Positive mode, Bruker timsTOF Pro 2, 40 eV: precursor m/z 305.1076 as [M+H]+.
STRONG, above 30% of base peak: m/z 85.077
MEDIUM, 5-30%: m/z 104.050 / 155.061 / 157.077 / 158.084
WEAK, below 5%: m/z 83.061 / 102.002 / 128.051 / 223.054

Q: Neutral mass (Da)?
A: 304.0994
Q: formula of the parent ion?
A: C14H17N4O2S+
Q: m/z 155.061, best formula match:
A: C10H7N2+
Q: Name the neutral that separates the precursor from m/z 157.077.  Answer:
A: C4H8N2O2S
Q: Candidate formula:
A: C14H16N4O2S
Q: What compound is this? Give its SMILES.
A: O=S(=O)(c1cnc(-c2ccccc2)nc1)N1CCNCC1
